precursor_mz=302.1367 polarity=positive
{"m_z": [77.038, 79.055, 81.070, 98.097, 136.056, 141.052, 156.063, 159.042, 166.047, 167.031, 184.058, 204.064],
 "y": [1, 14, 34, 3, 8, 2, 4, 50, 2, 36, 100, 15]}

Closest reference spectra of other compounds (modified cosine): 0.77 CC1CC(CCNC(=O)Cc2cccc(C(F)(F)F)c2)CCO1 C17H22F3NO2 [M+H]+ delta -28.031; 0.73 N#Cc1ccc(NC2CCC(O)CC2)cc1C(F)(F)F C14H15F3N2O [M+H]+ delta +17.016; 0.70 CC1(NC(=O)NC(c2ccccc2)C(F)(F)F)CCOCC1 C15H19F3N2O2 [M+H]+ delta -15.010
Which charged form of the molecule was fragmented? [M+H]+
Elemental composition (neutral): C15H18F3NO2
What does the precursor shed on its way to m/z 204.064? C6H10O
Degrees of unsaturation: 6
Inferred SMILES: O=C(Cc1cccc(C(F)(F)F)c1)NC1CCC(O)CC1
Molecule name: N-(4-hydroxycyclohexyl)-2-[3-(trifluoromethyl)phenyl]acetamide
MS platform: Bruker timsTOF Pro 2
Collision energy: 40 eV
CCS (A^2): 169.6
